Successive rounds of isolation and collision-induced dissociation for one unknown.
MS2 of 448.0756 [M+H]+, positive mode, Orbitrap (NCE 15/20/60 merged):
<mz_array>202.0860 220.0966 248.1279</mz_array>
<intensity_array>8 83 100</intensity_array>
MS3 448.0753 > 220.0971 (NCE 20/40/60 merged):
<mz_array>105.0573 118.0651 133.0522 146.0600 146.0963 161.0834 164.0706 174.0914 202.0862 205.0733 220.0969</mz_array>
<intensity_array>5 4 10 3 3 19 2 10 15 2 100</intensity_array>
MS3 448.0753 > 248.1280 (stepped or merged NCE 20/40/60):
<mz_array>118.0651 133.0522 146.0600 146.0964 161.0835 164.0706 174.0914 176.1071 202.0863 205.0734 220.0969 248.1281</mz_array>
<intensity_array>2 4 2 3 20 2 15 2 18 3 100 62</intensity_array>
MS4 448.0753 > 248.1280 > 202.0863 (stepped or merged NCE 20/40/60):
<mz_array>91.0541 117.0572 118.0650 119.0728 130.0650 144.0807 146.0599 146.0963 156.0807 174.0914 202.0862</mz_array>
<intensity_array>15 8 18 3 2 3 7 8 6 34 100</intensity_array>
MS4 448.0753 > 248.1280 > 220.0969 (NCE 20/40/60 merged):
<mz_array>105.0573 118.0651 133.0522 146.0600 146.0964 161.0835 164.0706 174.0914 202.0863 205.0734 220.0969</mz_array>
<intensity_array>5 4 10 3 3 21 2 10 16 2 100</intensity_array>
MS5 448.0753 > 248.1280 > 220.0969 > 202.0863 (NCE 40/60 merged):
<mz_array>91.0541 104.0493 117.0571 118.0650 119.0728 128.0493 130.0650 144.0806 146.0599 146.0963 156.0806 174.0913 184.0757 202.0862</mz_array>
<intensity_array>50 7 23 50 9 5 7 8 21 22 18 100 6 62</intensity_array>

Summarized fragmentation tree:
C21H23BrNO5+ -(C9H9BrO2)-> C12H14NO3+
C21H23BrNO5+ -(C7H5BrO2)-> C14H18NO3+ -(C2H6O)-> C12H12NO2+
C21H23BrNO5+ -(C7H5BrO2)-> C14H18NO3+ -(C2H4)-> C12H14NO3+ -(H2O)-> C12H12NO2+
Q: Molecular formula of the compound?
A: C21H22BrNO5
Q: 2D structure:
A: CCOC(=O)C1=C(CC)NC2=C(C(=O)CCC2)C1c1cc2c(cc1Br)OCO2
